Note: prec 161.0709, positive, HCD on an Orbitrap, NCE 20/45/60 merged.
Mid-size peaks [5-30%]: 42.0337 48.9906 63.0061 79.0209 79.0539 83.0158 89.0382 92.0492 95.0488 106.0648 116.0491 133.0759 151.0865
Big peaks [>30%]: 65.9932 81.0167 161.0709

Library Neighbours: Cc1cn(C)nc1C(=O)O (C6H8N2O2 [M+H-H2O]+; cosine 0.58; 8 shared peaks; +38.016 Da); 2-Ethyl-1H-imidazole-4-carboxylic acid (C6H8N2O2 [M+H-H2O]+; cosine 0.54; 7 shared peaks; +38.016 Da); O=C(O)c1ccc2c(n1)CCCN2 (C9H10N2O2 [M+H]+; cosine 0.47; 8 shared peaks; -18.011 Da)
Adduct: [M+H-H2O]+
Candidate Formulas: C9H10N2O2 (-0.2 ppm), C4H11ClN6 (+4.6 ppm)
Formula: C9H10N2O2
Fragments: 133.0759 C8H9N2+; 116.0491 C8H6N+; 106.0648 C7H8N+
Smiles: Nc1ncc2c(c1C(=O)O)CCC2
